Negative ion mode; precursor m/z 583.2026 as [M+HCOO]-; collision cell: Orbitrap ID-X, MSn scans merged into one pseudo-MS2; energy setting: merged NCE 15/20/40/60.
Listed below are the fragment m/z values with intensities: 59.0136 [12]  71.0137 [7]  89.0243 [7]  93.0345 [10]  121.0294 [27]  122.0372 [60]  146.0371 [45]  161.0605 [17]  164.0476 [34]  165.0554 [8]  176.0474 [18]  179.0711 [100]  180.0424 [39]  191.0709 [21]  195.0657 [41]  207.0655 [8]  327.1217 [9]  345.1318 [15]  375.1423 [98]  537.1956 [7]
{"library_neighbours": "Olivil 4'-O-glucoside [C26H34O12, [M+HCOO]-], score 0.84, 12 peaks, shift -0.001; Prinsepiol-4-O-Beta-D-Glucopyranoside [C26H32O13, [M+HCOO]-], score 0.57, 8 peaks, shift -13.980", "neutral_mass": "538.2050", "candidate_formulas": "C26H34O12 (-1.2 ppm), C21H34ClF2N6O4P (+1.5 ppm), C25H30ClF3N6O2 (-5.0 ppm); 228 CHNOPSFCl formulas within 5 ppm", "formula": "C26H34O12", "fragments": "195.0657 C10H11O4-; 180.0424 C9H8O4-; 179.0711 C10H11O3-; 146.0371 C9H6O2-; 122.0372 C7H6O2-", "class": "Lignans, neolignans and related compounds / Lignan glycosides", "np_class": "Shikimates and Phenylpropanoids > Lignans > Furanoid lignans", "groups": "phenol; alcohol; methoxy; glycoside; benzene ring", "smiles": "COc1cc(CC2(O)COC(c3ccc(OC4OC(CO)C(O)C(O)C4O)c(OC)c3)C2CO)ccc1O", "name": "Olivil 4'-O-beta-D-glucopyranoside", "reported_from": "Eucommia ulmoides, Cerbera manghas"}
